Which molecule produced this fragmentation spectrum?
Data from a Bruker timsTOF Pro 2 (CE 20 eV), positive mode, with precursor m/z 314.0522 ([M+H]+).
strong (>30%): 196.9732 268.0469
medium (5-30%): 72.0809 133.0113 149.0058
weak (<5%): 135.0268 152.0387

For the [M+H]+ case the neutral comes to 314.0522 - 1.0073 = 313.0449 Da.
There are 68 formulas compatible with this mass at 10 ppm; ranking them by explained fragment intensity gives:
C12H13FN3O2PS -0.3 ppm, 100%
C13H15NO4S2 +2.2 ppm, 100%
C8H10F3N5O3S -2.3 ppm, 100%
C11H12FN5OS2 -5.8 ppm, 100%
C7H14F3NO7S +2.0 ppm, 99%
Fragment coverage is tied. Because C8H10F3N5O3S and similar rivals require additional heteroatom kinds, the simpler C13H15NO4S2 is chosen (+2.2 ppm; RDBE 7).
Main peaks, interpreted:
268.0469 C12H14NO2S2+, loss of formic acid (or H2O + CO) (CH2O2)
196.9732 C8H5O2S2+, loss of C5H11NO2
152.0387 C4H10NO3S+, loss of C9H6OS
133.0113 C8H5S+, loss of C5H11NO4S
72.0809 C4H10N+, loss of C9H6O4S2
Pretty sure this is 2-(N-ethyl-1-benzothiophene-3-sulfonamido)propanoic acid, C13H15NO4S2, SMILES CCN(C(C)C(=O)O)S(=O)(=O)c1csc2ccccc12.
